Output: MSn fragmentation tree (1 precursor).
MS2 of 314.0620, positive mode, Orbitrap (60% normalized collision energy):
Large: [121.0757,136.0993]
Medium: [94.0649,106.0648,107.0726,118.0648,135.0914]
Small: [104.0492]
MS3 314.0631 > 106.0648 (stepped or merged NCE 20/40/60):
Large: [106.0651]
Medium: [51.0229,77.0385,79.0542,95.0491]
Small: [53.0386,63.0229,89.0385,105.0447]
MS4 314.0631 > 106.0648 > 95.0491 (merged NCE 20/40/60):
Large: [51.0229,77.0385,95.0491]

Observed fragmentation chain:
C12H16N3O3S2+ -(C5H8N2O3S2)-> C7H8N+
PRECURSOR_TYPE: [M+H]+
What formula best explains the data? C12H15N3O3S2
SMILES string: COc1cc(S(=O)(=O)Nc2ccccc2N(C)C)sn1
